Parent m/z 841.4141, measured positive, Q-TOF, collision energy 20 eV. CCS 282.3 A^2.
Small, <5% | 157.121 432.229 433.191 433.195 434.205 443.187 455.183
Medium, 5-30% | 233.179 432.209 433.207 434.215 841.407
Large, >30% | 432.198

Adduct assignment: [2M+Na]+. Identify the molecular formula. C22H27N5O3. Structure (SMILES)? Cc1nn(-c2ccccc2)c(C)c1NC(=O)CN1C(=O)NC2(CCCCCC2)C1=O.
